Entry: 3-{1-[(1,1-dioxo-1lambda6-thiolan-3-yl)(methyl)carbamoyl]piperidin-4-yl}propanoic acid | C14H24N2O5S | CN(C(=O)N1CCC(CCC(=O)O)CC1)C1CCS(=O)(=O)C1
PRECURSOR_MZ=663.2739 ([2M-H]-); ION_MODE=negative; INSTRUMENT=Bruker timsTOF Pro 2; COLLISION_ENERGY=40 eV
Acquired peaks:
{331.133, 1000} / {213.125, 175} / {156.102, 114}
